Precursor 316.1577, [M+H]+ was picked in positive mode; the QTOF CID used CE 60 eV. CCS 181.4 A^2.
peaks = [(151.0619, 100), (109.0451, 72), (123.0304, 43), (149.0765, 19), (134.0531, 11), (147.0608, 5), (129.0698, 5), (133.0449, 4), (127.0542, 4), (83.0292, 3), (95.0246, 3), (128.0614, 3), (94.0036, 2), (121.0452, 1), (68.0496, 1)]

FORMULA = C16H18FN5O
SMILES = c12cc(F)ccc1CCCC2NC(=O)c1nc2n(n1)CCCN2
